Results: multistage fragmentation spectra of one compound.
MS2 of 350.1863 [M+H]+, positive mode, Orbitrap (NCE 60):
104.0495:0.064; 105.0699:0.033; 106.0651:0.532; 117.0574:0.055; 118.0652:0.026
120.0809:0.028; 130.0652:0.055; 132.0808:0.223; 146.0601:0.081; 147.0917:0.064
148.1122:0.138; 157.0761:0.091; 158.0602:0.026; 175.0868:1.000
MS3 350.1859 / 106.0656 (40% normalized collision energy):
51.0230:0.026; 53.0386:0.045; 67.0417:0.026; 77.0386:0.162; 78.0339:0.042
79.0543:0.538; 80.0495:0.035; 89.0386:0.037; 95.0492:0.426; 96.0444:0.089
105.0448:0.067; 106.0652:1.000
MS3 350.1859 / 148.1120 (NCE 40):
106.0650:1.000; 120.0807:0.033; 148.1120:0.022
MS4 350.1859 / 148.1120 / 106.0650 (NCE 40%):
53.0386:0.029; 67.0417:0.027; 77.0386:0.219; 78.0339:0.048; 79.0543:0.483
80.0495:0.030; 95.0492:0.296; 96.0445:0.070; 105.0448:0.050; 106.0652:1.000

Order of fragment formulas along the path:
C21H24N3O2+, minus C14H16N2O2 gives C7H8N+
C21H24N3O2+, minus C11H10N2O2 gives C10H14N+, minus C3H6 gives C7H8N+
Question: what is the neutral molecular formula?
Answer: C21H23N3O2
Question: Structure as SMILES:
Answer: CC1CCc2ccccc2N1C(=O)CNc1ccc2c(c1)C(=O)NCC2
Question: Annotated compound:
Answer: 7-{[2-(2-methyl-1,2,3,4-tetrahydroquinolin-1-yl)-2-oxoethyl]amino}-1,2,3,4-tetrahydroisoquinolin-1-one
